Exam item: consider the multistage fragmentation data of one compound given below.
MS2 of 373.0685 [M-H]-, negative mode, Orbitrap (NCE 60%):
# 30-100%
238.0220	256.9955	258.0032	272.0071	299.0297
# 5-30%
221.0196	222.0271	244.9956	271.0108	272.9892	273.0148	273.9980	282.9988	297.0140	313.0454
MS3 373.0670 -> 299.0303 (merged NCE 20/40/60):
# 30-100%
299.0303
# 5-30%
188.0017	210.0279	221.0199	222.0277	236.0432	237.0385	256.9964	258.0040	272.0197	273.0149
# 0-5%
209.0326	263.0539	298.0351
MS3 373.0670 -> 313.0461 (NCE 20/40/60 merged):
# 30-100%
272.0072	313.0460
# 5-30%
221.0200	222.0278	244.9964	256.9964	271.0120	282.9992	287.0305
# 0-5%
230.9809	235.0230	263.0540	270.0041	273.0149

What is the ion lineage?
C15H13ClF3N4O2- -(C3H6O2)-> C12H7ClF3N4-
C15H13ClF3N4O2- -(C2H4O2)-> C13H9ClF3N4-
FORMULA	C15H14ClF3N4O2
SMILES	Cc1[nH]c2c(N3CCOC(CO)C3)c(C#N)c(C(F)(F)F)nc2c1Cl
